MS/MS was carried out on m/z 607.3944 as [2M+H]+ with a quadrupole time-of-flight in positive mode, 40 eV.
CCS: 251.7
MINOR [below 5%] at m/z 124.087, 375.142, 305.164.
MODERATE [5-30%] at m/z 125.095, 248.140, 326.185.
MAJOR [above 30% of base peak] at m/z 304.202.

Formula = C17H25N3O2
Fragments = 304.202 C17H26N3O2+, 248.140 C13H18N3O2+, 124.087 C6H10N3+
Groups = methoxy, benzene ring
Smiles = CCn1c(C)nnc1COc1ccc(OC)cc1C(C)(C)C
